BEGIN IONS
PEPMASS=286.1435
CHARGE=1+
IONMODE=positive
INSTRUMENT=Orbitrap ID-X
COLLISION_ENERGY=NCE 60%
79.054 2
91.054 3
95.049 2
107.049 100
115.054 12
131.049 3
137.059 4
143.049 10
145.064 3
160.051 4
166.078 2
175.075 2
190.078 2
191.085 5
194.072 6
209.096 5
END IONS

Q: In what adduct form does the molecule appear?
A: [M+H]+
Q: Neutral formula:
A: C17H19NO3
Q: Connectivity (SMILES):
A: COc1cc2c(cc1O)C(Cc1ccc(O)cc1)NCC2
Q: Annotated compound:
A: Coclaurine
